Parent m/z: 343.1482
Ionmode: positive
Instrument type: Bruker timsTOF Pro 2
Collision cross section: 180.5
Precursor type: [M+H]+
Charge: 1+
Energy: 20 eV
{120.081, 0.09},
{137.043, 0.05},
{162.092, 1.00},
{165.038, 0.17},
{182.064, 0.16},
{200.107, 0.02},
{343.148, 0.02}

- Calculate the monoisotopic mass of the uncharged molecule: 342.1402
- Formulas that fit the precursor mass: C19H22N2O2S (+2.1 ppm), C10H23ClN6O5 (-2.7 ppm), C10H22N4O9 (+6.6 ppm), C12H19FN8OS (+6.6 ppm), C20H23O3P (+7.1 ppm); 66 CHNOPSFCl formulas within 10 ppm
- Assigned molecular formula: C19H22N2O2S
- Identify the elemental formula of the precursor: C19H23N2O2S+
- Double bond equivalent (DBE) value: 10
- Key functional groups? amide; benzene ring; thiophene
- Predicted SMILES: CC(=O)Nc1cccc(C(C)NC(=O)C2CC2c2ccc(C)s2)c1
